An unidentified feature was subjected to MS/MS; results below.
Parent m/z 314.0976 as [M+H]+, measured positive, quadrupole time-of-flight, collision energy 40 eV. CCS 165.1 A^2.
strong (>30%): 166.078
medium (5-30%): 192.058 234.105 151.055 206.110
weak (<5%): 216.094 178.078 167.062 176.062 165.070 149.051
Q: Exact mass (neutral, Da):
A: 313.0896
Q: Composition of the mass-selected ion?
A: C13H17FN3O3S+
Q: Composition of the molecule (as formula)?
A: C13H16FN3O3S
Q: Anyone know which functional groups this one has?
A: amide; benzene ring; imidazole; aryl fluoride
Q: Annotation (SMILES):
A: CC(CS(C)(=O)=O)C(=O)Nc1nc2cc(F)ccc2n1C
